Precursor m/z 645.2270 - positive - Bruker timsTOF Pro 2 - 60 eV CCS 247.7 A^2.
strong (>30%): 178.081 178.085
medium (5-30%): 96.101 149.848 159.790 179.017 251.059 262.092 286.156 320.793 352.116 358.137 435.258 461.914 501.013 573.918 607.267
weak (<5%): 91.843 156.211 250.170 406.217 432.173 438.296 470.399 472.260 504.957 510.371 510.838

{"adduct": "[2M+Na]+", "formula": "C15H21NO4S", "precursor_ion": "C30H42N2NaO8S2+", "fragments": "178.085 C8H13NNaO2+", "smiles": "Cc1cc(C(=O)N(CCC(=O)O)CC2CCCO2)c(C)s1"}
